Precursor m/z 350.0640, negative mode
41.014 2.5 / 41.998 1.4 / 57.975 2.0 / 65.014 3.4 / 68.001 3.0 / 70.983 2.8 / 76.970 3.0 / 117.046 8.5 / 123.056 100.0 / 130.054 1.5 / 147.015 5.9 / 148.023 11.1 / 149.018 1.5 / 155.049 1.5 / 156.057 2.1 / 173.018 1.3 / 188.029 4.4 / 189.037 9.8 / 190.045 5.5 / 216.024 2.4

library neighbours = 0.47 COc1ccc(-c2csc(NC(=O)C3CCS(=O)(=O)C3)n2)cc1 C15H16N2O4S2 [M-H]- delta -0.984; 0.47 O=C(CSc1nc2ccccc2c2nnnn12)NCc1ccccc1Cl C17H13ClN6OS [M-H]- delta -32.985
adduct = [M-H]-
formula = C15H17N3O3S2
fragments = 190.045 C9H8N3S-, 188.029 C9H6N3S-
groups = amide; aniline nitrogen; sulfonamide; benzene ring; thiazole
smiles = C=CCCC(=O)Nc1nc(-c2ccc(NS(C)(=O)=O)cc2)cs1
name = N-[4-(4-methanesulfonamidophenyl)-1,3-thiazol-2-yl]pent-4-enamide
instrument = Orbitrap ID-X
collision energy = NCE 60
